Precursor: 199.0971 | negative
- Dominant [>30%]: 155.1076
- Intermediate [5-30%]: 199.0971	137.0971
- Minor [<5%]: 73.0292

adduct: [M-H]-
formula: C10H16O4
fragments: 155.1076 C9H15O2-, 137.0971 C9H13O-, 73.0292 C3H5O2-
class: Fatty acids and conjugates
smiles: CC(CC=CCC(C)C(=O)O)C(=O)O
name: (E)-2,7-dimethyloct-4-enedioic acid
instrument: Orbitrap ID-X
collision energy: merged NCE 20/30/60
